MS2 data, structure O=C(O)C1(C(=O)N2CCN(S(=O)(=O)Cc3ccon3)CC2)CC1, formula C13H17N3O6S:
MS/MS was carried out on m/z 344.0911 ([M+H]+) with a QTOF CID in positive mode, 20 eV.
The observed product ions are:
87.0920 5 C4H11N2+
113.0238 19 C5H5O3+
162.0794 5 C9H10N2O+
180.0899 97 C9H12N2O2+
232.0754 65 C8H14N3O3S+
244.1087 63
245.0926 5
258.0549 13 C9H12N3O4S+
308.0702 21 C13H14N3O4S+
326.0809 100 C13H16N3O5S+
344.0916 30 C13H18N3O6S+
